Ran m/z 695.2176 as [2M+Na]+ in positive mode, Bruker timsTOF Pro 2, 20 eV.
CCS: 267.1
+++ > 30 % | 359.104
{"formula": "C16H20N2O4S", "precursor_ion": "C32H40N4NaO8S2+"}
